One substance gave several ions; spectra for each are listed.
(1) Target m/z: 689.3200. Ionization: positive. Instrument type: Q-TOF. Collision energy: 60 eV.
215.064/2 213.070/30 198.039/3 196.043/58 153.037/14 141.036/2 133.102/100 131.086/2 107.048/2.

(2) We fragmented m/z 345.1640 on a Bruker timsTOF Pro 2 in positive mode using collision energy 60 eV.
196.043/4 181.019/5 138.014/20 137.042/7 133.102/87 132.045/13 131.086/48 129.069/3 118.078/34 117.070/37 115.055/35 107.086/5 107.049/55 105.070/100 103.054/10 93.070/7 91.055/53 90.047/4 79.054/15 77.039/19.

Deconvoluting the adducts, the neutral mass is 344.1564 from 689.3200 as [2M+H]+; 344.1567 from 345.1640 as [M+H]+.
Q: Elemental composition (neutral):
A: C19H24N2O2S
Q: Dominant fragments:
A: from the [M+H]+ precursor, 133.102 C10H13+; 131.086 C10H11+; 117.070 C9H9+; 105.070 C8H9+; 91.055 C7H7+
Q: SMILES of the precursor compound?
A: c1cc(S(C)=O)ccc1CNC(=O)NC(C)c1cccc(C)c1C
